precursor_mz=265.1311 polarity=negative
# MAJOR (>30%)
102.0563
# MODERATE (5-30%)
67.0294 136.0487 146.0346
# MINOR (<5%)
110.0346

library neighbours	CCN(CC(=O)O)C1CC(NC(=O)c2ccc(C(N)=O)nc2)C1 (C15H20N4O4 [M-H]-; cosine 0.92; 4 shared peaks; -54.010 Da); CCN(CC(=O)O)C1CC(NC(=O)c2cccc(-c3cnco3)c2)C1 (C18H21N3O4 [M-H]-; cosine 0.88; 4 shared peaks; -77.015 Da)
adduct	[M-H]-
neutral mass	266.1379
formula	C12H18N4O3
rdbe	6
groups	carboxylic acid; amide; tertiary amine; pyrazole
smiles	CCN(CC(=O)O)C1CC(NC(=O)c2ccn[nH]2)C1
instrument	Bruker timsTOF Pro 2
collision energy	60 eV
ccs	159.3
